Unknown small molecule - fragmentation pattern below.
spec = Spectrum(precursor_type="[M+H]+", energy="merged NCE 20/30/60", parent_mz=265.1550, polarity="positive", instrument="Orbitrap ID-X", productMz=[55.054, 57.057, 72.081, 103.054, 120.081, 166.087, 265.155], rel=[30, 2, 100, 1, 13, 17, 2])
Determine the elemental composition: C14H20N2O3
Any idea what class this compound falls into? Carboxylic acids and derivatives / Amino acids, peptides, and analogues
Structure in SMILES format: CC(C)C(N)C(=O)NC(Cc1ccccc1)C(=O)O
What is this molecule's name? H-val-phe-oh
